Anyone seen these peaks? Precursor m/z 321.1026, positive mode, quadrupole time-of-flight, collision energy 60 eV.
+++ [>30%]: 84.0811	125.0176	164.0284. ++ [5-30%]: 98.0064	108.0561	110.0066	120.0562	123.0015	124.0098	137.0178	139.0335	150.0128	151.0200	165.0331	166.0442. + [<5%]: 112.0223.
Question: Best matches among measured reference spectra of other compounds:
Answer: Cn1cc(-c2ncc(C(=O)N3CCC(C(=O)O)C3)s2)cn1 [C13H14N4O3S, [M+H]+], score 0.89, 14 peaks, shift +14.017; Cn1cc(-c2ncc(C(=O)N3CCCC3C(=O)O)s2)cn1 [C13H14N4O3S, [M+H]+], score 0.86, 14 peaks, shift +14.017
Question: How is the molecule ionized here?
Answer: [M+H]+
Question: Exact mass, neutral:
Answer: 320.0943
Question: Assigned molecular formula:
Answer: C14H16N4O3S
Question: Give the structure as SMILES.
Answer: Cn1cc(-c2ncc(C(=O)N3CCCC(C(=O)O)C3)s2)cn1
